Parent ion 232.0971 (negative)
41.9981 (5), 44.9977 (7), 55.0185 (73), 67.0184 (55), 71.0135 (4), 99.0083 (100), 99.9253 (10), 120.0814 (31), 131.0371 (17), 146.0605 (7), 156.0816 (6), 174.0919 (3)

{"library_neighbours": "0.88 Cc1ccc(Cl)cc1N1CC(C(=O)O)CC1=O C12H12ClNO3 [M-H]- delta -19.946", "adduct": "[M-H]-", "neutral_mass": "233.1052", "candidate_formulas": "C8H15F4NO2 (+2.1 ppm), C6H12FN7O2 (+3.1 ppm), C13H15NO3 (-3.5 ppm); 6 CHNOPSFCl formulas within 5 ppm", "formula": "C13H15NO3", "fragments": "131.0371 C8H5NO-, 120.0814 C8H10N-, 99.0083 C4H3O3-, 67.0184 C4H3O-, 55.0185 C3H3O-", "smiles": "CCc1ccccc1N1CC(C(=O)O)CC1=O", "instrument": "Orbitrap ID-X", "collision_energy": "NCE 60"}
